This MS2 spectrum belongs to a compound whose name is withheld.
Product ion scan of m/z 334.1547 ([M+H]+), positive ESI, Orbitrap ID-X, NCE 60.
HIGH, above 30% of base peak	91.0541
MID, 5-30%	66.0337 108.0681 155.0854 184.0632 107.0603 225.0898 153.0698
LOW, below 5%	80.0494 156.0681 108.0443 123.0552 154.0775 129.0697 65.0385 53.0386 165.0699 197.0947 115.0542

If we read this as [M+H]+, the neutral should be 334.1547 - 1.0073 = 333.1474 Da.
22 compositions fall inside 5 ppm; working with C20H19N3O2 (-0.9 ppm; RDBE 13).
Consistent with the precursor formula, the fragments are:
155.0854 C12H11+, loss of C8H9N3O2
153.0698 C12H9+, loss of C8H11N3O2
108.0681 C6H8N2+, loss of C14H12NO2
107.0603 C6H7N2+, loss of C14H13NO2
91.0541 C7H7+, loss of C13H13N3O2; benzyl/tropylium
80.0494 C5H6N+, loss of C15H14N2O2
Substructures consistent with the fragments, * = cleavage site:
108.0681 *c1ncnc(C)c1C
107.0603 *c1ncnc(C)c1C
91.0541 *Cc1ccccc1
The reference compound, Cc1ncnc(C(=O)Nc2ccc(OCc3ccccc3)cc2)c1C, has the formula C20H19N3O2.
